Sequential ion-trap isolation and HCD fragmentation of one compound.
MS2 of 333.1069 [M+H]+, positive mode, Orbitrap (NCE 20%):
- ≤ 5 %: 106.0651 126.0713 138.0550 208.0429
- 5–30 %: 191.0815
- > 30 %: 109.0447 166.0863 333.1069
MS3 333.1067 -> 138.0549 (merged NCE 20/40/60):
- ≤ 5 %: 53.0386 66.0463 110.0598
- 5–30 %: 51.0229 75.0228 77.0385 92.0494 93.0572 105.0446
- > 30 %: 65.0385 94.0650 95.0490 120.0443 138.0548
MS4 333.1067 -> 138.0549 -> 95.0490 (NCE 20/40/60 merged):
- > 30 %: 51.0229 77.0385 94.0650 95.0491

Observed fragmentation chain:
C17H18FN2O2S+ -(C10H10FNS)-> C7H8NO2+ -(CHNO)-> C6H7O+
Question: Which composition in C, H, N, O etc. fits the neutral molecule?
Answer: C17H17FN2O2S
Question: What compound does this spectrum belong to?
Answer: ethyl 4-({[(4-fluorobenzyl)amino]carbothioyl}amino)benzoate
Question: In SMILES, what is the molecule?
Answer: c1cc(NC(=S)NCc2ccc(F)cc2)ccc1C(=O)OCC
